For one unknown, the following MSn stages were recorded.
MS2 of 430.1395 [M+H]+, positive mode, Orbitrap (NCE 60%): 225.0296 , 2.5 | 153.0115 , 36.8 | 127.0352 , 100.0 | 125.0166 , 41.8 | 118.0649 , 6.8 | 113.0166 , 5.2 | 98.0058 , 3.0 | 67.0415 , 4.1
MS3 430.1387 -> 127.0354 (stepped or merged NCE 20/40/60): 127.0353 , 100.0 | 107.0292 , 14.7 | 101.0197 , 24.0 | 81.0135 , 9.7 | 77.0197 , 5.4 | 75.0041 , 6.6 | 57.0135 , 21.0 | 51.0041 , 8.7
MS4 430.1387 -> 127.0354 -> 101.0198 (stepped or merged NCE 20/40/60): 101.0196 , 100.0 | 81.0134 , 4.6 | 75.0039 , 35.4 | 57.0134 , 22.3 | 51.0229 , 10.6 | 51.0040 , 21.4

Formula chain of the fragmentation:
C22H22F2N3O2S+ -(C15H17N3O2S)-> C7H5F2+ -(C2H2)-> C5H3F2+
1. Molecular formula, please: C22H21F2N3O2S
2. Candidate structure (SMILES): c1(F)cccc(F)c1Cn1c(CO)cnc1SCC(=O)N1CCCc2ccccc21
